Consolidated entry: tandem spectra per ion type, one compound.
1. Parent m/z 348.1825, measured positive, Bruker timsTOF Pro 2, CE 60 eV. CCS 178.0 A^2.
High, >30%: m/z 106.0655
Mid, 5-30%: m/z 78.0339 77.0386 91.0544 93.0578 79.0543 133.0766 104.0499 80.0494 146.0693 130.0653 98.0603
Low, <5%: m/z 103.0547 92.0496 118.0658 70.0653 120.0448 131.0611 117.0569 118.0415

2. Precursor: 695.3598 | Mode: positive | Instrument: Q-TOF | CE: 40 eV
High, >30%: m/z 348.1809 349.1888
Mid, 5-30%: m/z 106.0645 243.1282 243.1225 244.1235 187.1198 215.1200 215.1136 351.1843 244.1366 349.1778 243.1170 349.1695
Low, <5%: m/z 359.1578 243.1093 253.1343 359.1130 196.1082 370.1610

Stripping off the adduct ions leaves 347.1752 from 348.1825 as [M+H]+, 347.1763 from 695.3598 as [2M+H]+.
Formula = C20H21N5O
Fragments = from the [2M+H]+ precursor, 348.1809 C20H22N5O+; 243.1225 C13H15N4O+; 106.0645 C7H8N+
Smiles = CC(c1cccnc1)N(C(=O)Cn1cc(-c2ccccc2)nn1)C1CC1
